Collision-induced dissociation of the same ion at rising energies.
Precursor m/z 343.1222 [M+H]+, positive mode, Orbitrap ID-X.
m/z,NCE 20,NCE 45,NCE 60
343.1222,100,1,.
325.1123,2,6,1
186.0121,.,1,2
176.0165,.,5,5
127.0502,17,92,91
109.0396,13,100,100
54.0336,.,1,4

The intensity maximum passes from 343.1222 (C17H19N4O2S+) at low energy to 109.0396 (C5H5N2O+) at high energy.
FRAGMENTS	109.0396 C5H5N2O+
FORMULA	C17H18N4O2S
SMILES	CCCOc1ccc(-c2csc(NC(=O)c3ccn(C)n3)n2)cc1
